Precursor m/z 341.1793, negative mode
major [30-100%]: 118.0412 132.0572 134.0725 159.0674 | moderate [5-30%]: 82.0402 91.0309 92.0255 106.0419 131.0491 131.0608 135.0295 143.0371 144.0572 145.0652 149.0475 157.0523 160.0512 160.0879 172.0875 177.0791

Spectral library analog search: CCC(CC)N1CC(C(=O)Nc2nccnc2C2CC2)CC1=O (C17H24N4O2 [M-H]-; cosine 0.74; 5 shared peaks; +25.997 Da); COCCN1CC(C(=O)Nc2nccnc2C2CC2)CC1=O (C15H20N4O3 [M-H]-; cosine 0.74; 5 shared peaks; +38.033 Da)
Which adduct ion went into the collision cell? [M-H]-
Formulas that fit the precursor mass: C16H24F2N4O2 (-0.5 ppm), C15H28F2O6 (+3.5 ppm), C9H21F3N10O (+4.1 ppm), C14H32ClN2O3P (+7.8 ppm), C10H27ClN8O3 (-8.4 ppm); 40 CHNOPSFCl formulas within 10 ppm
Molecular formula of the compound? C16H24F2N4O2
Sum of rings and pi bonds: 6
Please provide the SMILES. CCC(C)(CO)NC(=O)c1cnn2c1NC(C1CC1)CC2C(F)F
Which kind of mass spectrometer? Bruker timsTOF Pro 2
CE: 60 eV
CCS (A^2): 187.6
